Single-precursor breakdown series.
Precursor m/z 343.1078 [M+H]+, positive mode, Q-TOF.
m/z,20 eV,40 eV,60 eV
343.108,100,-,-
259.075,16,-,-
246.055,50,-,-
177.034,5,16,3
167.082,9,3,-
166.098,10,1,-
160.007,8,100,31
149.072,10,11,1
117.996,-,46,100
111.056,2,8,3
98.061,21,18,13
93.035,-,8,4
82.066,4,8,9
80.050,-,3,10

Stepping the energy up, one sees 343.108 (C13H19N4O5S+) lose its lead to 117.996 (C3H4NO2S+).
What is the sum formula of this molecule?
C13H18N4O5S
Structure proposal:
Cc1noc(C2CCC(CNS(=O)(=O)c3c(C)noc3C)O2)n1
